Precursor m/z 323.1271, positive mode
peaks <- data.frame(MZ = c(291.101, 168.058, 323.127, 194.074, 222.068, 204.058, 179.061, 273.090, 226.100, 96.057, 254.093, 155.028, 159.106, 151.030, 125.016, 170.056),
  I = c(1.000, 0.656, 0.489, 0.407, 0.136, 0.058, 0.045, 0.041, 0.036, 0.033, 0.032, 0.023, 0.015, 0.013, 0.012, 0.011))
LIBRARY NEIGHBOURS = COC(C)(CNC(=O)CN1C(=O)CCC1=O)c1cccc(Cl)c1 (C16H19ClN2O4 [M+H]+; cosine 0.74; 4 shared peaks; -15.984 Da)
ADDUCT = [M+H]+
FORMULA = C15H19ClN4O2
FRAGMENTS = 291.101 C14H16ClN4O+, 194.074 C11H13ClN+, 168.058 C9H11ClN+
GROUPS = amide, methoxy, benzene ring, aryl chloride
SMILES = COC(c1ccc(Cl)cc1)C(C)NC(=O)C(C)n1cncn1
NAME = N-[1-(4-chlorophenyl)-1-methoxypropan-2-yl]-2-(1H-1,2,4-triazol-1-yl)propanamide
INSTRUMENT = Bruker timsTOF Pro 2
COLLISION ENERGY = 20 eV
CCS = 168.3
